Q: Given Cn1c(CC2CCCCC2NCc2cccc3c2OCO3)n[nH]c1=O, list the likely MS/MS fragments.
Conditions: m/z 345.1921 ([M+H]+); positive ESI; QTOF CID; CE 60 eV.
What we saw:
MEDIUM: 79.055 [C6H7+]; 81.070 [C6H9+]; 105.034 [C7H5O+]; 112.051 [C4H6N3O+] | TALL: 77.039 [C6H5+]; 135.044 [C8H7O2+]
Ion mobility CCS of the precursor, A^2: 182.1
